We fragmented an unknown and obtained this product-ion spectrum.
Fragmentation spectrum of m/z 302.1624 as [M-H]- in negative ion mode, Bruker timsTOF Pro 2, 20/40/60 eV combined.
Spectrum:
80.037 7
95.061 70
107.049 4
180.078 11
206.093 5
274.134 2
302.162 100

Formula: C15H21N5O2
Smiles: CCOC(=O)c1cnc(NCCn2ccnc2CC)nc1C
Name: ethyl 2-{[2-(2-ethyl-1H-imidazol-1-yl)ethyl]amino}-4-methylpyrimidine-5-carboxylate
